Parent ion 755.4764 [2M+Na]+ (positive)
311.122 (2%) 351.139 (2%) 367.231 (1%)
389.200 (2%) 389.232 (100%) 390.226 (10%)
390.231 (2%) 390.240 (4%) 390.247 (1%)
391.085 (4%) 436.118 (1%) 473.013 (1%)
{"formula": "C22H30N4O", "instrument": "Bruker timsTOF Pro 2", "collision_energy": "stepped 20/40/60 eV", "ccs": "273.9"}
